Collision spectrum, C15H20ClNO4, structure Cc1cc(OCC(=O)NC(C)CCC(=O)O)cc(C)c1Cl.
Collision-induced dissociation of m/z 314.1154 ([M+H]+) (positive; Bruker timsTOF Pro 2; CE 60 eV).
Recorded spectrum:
BIG PEAKS (over 30%): 139.0317 [C8H8Cl+], 103.0550 [C8H7+], 77.0396 [C6H5+]
MID-SIZE PEAKS (5 to 30%): 105.0700 [C8H9+], 102.0470 [C8H6+], 100.0767 [C5H10NO+], 79.0550, 78.0470
SMALL PEAKS (up to 5%): 141.0465 [C8H10Cl+], 140.0712 [C7H10NO2+], 91.0555 [C7H7+], 83.0502 [C5H7O+], 82.0661 [C5H8N+]
